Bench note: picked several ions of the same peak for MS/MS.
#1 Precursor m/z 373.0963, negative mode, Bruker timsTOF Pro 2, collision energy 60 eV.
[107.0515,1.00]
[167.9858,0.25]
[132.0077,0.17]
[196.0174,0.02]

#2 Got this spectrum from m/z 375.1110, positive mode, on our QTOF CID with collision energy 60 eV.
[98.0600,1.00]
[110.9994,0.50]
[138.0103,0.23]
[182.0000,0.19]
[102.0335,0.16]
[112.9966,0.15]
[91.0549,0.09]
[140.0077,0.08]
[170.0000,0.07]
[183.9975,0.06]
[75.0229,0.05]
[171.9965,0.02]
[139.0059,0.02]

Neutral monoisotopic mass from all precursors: 374.1036 from 373.0963 as [M-H]-, 374.1037 from 375.1110 as [M+H]+.
Question: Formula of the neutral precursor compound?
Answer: C19H19ClN2O4
Question: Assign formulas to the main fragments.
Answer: from the [M-H]- precursor, 167.9858 C7H3ClNO2-, 132.0077 C7H2NO2-, 107.0515 C7H7O-
Question: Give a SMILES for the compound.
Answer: Clc1ccc2c(c1)oc(=O)n2CCC(=O)NCCOc1ccc(C)cc1
Question: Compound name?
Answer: 3-(6-chloro-2-oxo-2,3-dihydro-1,3-benzoxazol-3-yl)-N-[2-(4-methylphenoxy)ethyl]propanamide
